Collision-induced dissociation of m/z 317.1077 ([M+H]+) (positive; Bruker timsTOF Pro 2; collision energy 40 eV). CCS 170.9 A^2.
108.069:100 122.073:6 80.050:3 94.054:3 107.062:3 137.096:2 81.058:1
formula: C15H16N4O2S
smiles: Cc1ccc(C#N)cc1S(=O)(=O)Nc1cccnc1N(C)C
